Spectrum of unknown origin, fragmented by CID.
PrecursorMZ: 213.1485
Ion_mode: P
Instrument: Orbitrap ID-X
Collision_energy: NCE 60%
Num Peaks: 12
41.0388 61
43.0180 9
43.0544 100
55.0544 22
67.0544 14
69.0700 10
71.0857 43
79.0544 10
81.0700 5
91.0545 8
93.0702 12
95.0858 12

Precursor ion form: [M+H-H2O]+. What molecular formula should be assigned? C12H22O4. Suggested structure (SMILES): CC(C(=O)O)C1CCC(C(C)C(O)CC)O1.
